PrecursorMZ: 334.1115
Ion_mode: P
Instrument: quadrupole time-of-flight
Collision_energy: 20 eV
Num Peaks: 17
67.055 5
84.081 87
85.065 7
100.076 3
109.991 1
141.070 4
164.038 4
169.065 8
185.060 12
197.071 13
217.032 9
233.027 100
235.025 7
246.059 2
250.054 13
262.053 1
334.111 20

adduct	[M+H]+
neutral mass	333.1035
formula	C17H19NO4S
fragments	250.054 C12H12NO3S+; 233.027 C12H9O3S+; 217.032 C12H9O2S+; 169.065 C12H9O+; 84.081 C5H10N+
smiles	O=S(=O)(NCC1CCCO1)c1ccc(Oc2ccccc2)cc1
